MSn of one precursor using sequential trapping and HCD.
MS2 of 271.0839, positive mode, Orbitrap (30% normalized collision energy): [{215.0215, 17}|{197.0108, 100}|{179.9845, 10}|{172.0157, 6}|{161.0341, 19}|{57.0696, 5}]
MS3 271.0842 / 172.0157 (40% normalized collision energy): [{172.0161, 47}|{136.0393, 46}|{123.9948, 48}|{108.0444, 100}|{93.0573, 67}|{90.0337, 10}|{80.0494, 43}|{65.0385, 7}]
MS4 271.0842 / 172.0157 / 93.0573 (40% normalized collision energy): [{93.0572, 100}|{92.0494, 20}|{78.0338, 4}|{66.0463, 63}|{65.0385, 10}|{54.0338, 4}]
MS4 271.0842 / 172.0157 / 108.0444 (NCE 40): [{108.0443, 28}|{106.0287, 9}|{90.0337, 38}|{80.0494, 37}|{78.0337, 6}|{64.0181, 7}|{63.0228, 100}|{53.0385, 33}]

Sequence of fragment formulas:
C12H16ClN2O3+, minus C5H9NO gives C7H7ClNO2+, minus CClO2 gives C6H7N+
C12H16ClN2O3+, minus C5H9NO gives C7H7ClNO2+, minus CHClO gives C6H6NO+
Give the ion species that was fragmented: [M+H]+
What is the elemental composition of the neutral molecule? C12H15ClN2O3
Structure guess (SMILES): N(C(=O)NC(C)(C)C)c1cc(C(=O)O)ccc1Cl
